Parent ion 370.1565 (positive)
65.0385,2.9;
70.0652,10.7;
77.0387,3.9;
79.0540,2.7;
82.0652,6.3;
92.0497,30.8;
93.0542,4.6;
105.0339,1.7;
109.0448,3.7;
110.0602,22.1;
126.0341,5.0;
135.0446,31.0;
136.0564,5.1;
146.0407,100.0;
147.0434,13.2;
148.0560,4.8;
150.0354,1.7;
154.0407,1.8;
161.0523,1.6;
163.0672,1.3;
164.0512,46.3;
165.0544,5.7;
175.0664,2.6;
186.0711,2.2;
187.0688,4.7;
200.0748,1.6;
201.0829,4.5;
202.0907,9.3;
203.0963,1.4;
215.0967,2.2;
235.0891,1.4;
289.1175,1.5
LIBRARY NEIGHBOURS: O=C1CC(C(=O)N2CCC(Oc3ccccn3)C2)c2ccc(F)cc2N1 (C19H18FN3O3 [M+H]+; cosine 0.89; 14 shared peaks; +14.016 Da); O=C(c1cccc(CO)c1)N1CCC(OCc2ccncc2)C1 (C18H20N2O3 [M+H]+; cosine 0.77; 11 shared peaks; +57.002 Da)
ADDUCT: [M+H]+
FORMULA: C20H20FN3O3
FRAGMENTS: 202.0907 C12H11FN2+; 164.0512 C9H7FNO+; 146.0407 C9H5FN+; 135.0446 C8H7O2+; 110.0602 C6H8NO+; 92.0497 C6H6N+; 82.0652 C5H8N+; 70.0652 C4H8N+
GROUPS: amide; lactam; benzene ring; pyridine; pyrrolidine; aryl fluoride
SMILES: O=C1CC(C(=O)N2CCC(OCc3ccccn3)C2)c2ccc(F)cc2N1
INSTRUMENT: Bruker timsTOF Pro 2
COLLISION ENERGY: 60 eV
CCS: 181.0
